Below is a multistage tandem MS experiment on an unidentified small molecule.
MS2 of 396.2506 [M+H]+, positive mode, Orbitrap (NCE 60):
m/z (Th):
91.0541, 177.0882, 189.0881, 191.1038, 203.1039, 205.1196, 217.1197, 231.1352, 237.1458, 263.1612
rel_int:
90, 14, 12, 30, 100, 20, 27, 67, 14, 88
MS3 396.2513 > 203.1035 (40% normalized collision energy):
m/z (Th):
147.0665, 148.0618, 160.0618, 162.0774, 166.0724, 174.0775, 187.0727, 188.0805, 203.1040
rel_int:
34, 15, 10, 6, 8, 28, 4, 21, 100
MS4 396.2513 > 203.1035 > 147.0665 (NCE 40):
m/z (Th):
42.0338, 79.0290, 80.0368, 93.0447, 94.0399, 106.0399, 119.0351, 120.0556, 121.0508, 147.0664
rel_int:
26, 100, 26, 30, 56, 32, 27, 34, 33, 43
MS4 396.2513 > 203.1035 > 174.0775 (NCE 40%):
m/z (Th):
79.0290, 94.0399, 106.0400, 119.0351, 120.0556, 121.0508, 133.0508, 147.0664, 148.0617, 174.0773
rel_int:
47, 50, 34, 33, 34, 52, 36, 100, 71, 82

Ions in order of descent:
C21H30N7O+ -(C12H19NO)-> C9H11N6+ -(C2H4N2)-> C7H7N4+
C21H30N7O+ -(C12H19NO)-> C9H11N6+ -(CH3N)-> C8H8N5+
Elemental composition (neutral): C21H29N7O. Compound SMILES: C(CCOC)Nc1nc(N2CCN(Cc3ccccc3)CC2)nc2c1cnn2C.
